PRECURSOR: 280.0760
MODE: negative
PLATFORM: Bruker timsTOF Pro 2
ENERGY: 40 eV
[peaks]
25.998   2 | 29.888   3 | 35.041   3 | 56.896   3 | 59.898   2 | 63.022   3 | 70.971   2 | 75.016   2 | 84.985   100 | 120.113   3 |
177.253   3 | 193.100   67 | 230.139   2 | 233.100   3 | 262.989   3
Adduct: [M-H]-
Neutral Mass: 281.0834
Formula: C12H15N3O3S
Fragments: 84.985 C2HN2S-
Smiles: O=C(O)CC1CC2(CCC2)CN1C(=O)c1cnsn1
